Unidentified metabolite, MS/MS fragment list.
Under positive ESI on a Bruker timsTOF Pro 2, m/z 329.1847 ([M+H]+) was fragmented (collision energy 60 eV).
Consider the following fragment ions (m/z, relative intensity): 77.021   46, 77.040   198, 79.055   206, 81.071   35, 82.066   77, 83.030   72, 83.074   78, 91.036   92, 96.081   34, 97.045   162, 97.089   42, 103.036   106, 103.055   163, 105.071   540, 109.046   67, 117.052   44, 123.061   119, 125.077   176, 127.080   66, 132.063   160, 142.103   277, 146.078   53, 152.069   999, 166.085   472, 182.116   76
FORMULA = C17H23F3N2O
SMILES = FC(F)(F)C1CCN(C(=O)NCCc2ccccc2)CC1(C)C
